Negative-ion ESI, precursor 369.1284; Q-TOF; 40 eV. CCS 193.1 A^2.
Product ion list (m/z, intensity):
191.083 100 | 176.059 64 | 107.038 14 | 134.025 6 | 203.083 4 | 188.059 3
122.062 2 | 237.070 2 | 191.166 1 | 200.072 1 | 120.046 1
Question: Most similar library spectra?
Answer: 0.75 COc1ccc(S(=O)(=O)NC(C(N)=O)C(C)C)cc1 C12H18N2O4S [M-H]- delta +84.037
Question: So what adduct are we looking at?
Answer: [M-H]-
Question: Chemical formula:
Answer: C20H22N2O3S
Question: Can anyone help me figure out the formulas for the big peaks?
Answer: 191.083 C10H11N2O2-, 176.059 C9H8N2O2-, 107.038 C6H5NO-
Question: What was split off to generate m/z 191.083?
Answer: C10H10OS
Question: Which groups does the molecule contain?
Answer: amide; methoxy; thioether; benzene ring
Question: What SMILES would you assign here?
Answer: COc1ccc(NC(=O)C2CSCN2C(=O)Cc2cccc(C)c2)cc1
Question: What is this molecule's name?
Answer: N-(4-methoxyphenyl)-3-[2-(3-methylphenyl)acetyl]-1,3-thiazolidine-4-carboxamide
